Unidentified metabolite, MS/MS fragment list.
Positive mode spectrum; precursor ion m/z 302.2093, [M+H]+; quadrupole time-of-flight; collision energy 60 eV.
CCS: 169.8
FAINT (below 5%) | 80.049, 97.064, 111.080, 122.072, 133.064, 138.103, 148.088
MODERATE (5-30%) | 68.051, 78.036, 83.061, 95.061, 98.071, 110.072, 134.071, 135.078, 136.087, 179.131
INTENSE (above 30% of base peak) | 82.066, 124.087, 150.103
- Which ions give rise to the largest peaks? 179.131 C9H15N4+; 150.103 C8H12N3+; 136.087 C7H10N3+; 135.078 C7H9N3+; 134.071 C7H8N3+; 124.087 C6H10N3+; 82.066 C5H8N+; 68.051 C4H6N+
- Write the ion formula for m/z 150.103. C8H12N3+
- Lost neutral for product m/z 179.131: C6H9N3
- From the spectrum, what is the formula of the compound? C15H23N7
- Please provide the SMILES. CCc1nc2n(n1)CC(NCc1nnc(C3CC3)n1C)CC2
